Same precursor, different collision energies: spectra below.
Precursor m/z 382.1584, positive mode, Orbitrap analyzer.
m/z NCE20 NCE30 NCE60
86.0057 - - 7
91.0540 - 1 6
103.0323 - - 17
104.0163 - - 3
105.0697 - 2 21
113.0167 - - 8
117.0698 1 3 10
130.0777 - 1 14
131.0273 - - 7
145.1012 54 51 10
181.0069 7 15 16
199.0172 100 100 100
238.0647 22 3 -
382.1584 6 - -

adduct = [M+H]+
fragments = 238.0647 C10H12N3O2S+; 181.0069 C7H5N2O2S+; 145.1012 C11H13+; 130.0777 C10H10+; 117.0698 C9H9+; 105.0697 C8H9+
formula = C21H23N3O2S
smiles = c1(C(=O)N(C2CC2)C2CC(c3ccccc3C)C2)cnc2n(c1=O)CCS2
